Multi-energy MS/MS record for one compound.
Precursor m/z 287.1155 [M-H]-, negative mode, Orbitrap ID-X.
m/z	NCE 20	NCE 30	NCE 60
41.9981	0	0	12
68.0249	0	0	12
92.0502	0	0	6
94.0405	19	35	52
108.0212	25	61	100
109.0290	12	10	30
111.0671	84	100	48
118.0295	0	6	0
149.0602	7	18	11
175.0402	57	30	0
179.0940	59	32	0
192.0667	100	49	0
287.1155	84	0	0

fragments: 192.0667 C10H10NO3-, 179.0940 C8H11N4O-, 175.0402 C10H7O3-, 149.0602 C9H9O2-, 111.0671 C4H7N4-, 109.0290 C6H5O2-, 94.0405 C4H4N3-, 68.0249 C2H2N3-
formula: C14H16N4O3
smiles: CC(NC(=O)C1Oc2ccccc2OC1C)c1ncn[nH]1
